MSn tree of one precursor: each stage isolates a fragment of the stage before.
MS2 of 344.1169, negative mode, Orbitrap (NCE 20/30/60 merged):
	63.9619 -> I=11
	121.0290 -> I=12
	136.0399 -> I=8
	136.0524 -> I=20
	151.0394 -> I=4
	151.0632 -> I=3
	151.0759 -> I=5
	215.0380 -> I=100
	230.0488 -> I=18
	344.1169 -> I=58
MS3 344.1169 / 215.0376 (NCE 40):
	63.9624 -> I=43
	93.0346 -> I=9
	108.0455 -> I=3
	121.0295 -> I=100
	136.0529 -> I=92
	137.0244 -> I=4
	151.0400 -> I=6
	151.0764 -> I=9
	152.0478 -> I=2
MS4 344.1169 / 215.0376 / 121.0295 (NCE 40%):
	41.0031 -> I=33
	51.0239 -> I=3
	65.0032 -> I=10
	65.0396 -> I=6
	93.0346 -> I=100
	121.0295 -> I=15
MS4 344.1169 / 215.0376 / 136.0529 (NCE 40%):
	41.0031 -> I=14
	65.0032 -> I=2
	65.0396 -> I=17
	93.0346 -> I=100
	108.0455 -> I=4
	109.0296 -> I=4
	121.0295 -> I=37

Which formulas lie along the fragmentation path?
C15H22NO6S-, minus C6H11NO2 gives C9H11O4S-, minus CH3O2S gives C8H8O2-
{"adduct": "[M-H]-", "formula": "C15H23NO6S", "smiles": "COc1cc(C)c(S(=O)(=O)NC(C(=O)O)C(C)(C)C)cc1OC"}
